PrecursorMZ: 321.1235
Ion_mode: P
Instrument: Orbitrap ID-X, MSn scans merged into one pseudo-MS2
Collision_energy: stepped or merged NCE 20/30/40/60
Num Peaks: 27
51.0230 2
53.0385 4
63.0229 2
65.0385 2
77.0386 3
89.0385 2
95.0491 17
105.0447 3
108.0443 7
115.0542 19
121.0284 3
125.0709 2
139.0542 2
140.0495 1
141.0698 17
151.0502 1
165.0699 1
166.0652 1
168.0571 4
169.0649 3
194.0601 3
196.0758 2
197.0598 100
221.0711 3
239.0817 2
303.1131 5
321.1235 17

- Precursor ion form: [M+H]+
- Candidate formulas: C19H16N2O3 (+0.4 ppm), C11H17F5N2O3 (+0.9 ppm), C16H23ClF2S (-4.6 ppm); 28 CHNOPSFCl formulas within 5 ppm
- Molecular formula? C19H16N2O3
- Peak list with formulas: 197.0598 C13H9O2+; 141.0698 C11H9+; 95.0491 C6H7O+
- Is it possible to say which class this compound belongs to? Diphenylethers
- 2D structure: Cc1ccc(C=NNC(=O)c2ccccc2Oc2ccccc2)o1
